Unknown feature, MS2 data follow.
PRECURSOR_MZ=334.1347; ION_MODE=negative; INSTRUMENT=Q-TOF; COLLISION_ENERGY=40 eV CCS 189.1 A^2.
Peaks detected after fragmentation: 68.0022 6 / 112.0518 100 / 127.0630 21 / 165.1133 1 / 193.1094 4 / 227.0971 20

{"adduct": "[M-H]-", "neutral_mass": "335.1416", "formula": "C15H21N5O2S", "smiles": "Cc1c[nH]cc1C(=O)N(C)CC(=O)Nc1nnc(CC(C)C)s1"}
